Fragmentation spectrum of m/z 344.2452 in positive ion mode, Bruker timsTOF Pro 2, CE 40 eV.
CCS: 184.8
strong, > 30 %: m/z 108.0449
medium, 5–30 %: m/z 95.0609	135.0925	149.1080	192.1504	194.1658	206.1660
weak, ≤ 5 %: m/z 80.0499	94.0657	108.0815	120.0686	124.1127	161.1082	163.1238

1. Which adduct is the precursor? [M+H]+
2. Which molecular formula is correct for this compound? C19H29N5O
3. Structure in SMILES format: CCN1CCCC(CN(C)C(=O)c2cc[nH]c2C)C1c1cnn(C)c1
4. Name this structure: N-{[(2R,3S)-1-ethyl-2-(1-methyl-1H-pyrazol-4-yl)piperidin-3-yl]methyl}-N,2-dimethyl-1H-pyrrole-3-carboxamide
